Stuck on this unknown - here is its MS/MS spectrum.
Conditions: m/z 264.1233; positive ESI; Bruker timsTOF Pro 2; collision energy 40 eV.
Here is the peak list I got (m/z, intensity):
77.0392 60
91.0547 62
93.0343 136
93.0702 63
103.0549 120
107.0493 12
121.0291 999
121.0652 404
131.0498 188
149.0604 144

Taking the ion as [M+H]+, the neutral mass is 264.1233 - 1.0073 = 263.1160 Da.
Q: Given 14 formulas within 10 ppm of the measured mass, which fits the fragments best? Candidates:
C14H17NO4 +1.0 ppm, 100%
C8H18N5O3P +4.9 ppm, 49%
C7H14FN7O3 +6.9 ppm, 54%
C12H14FN5O -8.4 ppm, 48%
Most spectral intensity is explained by C14H17NO4; it sits at +1.0 ppm with RDBE 7.
MS2 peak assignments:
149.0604 C9H9O2+, loss of C5H9NO2
131.0498 C9H7O+, loss of C5H11NO3
121.0652 C8H9O+, loss of C6H9NO3
121.0291 C7H5O2+, loss of C7H13NO2
93.0343 C6H5O+, loss of C8H13NO3
Conclusion: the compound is CCOc1ccccc1C(=O)N1CCCC1C(=O)O, formula C14H17NO4.
